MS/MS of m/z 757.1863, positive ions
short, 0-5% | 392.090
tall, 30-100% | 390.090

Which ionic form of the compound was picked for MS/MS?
[2M+Na]+
Give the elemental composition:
C16H18FN3O4S
Which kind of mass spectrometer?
Bruker timsTOF Pro 2
Energy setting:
stepped 20/40/60 eV
CCS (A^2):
251.4
